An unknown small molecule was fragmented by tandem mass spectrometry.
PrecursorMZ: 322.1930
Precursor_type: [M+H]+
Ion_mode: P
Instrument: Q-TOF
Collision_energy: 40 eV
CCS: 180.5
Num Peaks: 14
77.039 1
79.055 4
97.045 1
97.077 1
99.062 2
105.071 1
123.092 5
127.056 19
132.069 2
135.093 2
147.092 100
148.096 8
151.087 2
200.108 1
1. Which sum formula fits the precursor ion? C17H25FN3O2+
2. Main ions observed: 127.056 C7H8FO+
3. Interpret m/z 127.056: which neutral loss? C10H17N3O
4. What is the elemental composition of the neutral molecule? C17H24FN3O2
5. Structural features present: amide; methoxy; pyrrolidine; imidazole
6. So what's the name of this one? 2-cyclopentylidene-1-[(2S,4R)-2-(4,5-dimethyl-1H-imidazol-2-yl)-4-methoxypyrrolidin-1-yl]-2-fluoroethan-1-one
7. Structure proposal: FC(C(=O)N1CC(OC)CC1c1nc(C)c(C)[nH]1)=C1CCCC1
